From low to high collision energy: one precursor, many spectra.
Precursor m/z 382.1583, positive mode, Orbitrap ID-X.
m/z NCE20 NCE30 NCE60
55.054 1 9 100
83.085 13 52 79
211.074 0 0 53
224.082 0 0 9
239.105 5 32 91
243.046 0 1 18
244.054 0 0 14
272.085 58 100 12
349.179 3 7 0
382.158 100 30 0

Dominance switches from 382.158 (C21H24N3O2S+) to 55.054 (C4H7+) across the collision energy range.
Question: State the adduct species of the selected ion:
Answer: [M+H]+
Question: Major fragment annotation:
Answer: 272.085 C14H14N3OS+; 244.054 C12H10N3OS+; 83.085 C6H11+; 55.054 C4H7+
Question: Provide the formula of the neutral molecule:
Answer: C21H23N3O2S
Question: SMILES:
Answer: c1cc2c(cc1NC(=O)C1CCCCC1)Sc1ncccc1C(=O)N2CC
Question: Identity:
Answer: N-(6-ETHYL-5-OXO-5,6-DIHYDROPYRIDO[2,3-B][1,5]BENZOTHIAZEPIN-9-YL)CYCLOHEXANECARBOXAMIDE
